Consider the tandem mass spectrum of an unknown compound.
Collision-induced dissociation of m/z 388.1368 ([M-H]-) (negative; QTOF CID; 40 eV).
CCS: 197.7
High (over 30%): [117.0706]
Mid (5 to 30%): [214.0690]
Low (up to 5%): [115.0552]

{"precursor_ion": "C21H20F2NO4-", "fragments": "214.0690 C10H10F2NO2-, 117.0706 C9H9-", "formula": "C21H21F2NO4", "rdbe": "11", "groups": "carboxylic acid; amide; benzene ring; pyrrolidine", "smiles": "Cc1cc(C(=O)N2CC(C(=O)O)C(c3ccccc3)C2)cc(C)c1OC(F)F"}
